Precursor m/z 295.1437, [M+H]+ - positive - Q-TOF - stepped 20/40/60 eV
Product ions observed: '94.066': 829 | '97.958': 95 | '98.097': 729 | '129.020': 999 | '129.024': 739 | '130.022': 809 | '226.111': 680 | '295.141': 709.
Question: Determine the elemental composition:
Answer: C13H19ClN6
Question: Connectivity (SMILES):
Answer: Cn1ncc(Cl)c1CN1CCC(Cn2ccnn2)CC1
Question: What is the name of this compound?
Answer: 1-[(4-chloro-1-methyl-1H-pyrazol-5-yl)methyl]-4-[(1H-1,2,3-triazol-1-yl)methyl]piperidine
